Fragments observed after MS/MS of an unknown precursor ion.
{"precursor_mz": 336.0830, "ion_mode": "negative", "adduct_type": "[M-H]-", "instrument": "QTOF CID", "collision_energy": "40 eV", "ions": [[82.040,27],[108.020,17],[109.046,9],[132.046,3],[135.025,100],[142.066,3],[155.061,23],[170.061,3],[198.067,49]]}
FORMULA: C15H16FN3O3S
SMILES: O=C(Cc1ccccc1F)Nc1ccnn1C1CCS(=O)(=O)C1
